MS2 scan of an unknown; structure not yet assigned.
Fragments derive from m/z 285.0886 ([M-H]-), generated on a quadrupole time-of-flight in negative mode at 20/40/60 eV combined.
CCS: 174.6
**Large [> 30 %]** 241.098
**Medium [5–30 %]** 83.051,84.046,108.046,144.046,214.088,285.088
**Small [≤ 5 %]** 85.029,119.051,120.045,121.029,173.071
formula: C15H14N2O4
rdbe: 10
groups: carboxylic acid, amide, benzene ring
smiles: O=C(O)C1(C(=O)NCc2coc(-c3ccccc3)n2)CC1
